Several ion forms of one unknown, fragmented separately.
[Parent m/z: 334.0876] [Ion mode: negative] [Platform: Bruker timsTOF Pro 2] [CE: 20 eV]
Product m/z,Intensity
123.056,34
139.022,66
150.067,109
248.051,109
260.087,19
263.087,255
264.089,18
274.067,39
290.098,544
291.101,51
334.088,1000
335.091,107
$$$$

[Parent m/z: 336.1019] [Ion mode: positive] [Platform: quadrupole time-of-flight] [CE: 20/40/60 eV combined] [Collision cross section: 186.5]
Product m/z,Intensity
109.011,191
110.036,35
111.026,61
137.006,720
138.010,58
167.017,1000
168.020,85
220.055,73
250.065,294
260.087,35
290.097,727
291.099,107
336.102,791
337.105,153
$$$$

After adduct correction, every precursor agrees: 335.0949 from 334.0876 as [M-H]-; 335.0946 from 336.1019 as [M+H]+.
Formula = C15H17N3O4S
Fragments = from the [M-H]- precursor, 290.098 C14H16N3O2S-, 274.067 C13H12N3O2S-, 248.051 C11H10N3O2S-, 150.067 C7H8N3O-, 139.022 C7H7OS-
Name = 2-methyl-2-(4-{4H,6H,7H-thieno[3,2-c]pyran-2-amido}-1H-pyrazol-1-yl)propanoic acid
Smiles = c1nn(C(C)(C)C(=O)O)cc1NC(=O)c1cc2c(s1)CCOC2
